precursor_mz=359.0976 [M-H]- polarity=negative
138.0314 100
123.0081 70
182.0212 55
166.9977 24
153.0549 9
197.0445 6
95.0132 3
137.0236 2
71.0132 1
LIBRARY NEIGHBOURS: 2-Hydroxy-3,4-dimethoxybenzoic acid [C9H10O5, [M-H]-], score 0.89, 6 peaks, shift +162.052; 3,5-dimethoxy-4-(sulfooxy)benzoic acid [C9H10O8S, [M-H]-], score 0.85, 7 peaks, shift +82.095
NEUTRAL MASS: 360.1056
CANDIDATE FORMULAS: C20H22ClO2P (+0.8 ppm), C15H20O10 (-2.1 ppm), C19H18ClFN2O2 (+2.2 ppm); 56 CHNOPSFCl formulas within 5 ppm
FORMULA: C15H20O10
PRECURSOR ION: C15H19O10-
FRAGMENTS: 182.0212 C8H6O5-; 138.0314 C7H6O3-; 123.0081 C6H3O3-
RDBE: 6
CLASS: Tannins
SMILES: COc1cc(C(=O)O)cc(OC)c1OC1OC(CO)C(O)C(O)C1O
NAME: Glucosyringic acid
INSTRUMENT: Orbitrap ID-X
COLLISION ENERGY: NCE 60
